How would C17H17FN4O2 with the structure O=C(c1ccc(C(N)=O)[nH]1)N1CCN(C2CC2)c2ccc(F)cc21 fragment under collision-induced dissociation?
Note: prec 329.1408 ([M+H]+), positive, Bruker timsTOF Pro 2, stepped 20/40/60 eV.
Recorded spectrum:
major: 120.0084 [C6H2NO2+],193.1142 [C11H14FN2+]
moderate: 92.0133 [C5H2NO+],137.0354 [C6H5N2O2+],151.0671 [C8H8FN2+],152.0744 [C8H9FN2+],191.0980 [C11H12FN2+],312.1152 [C17H15FN3O2+]
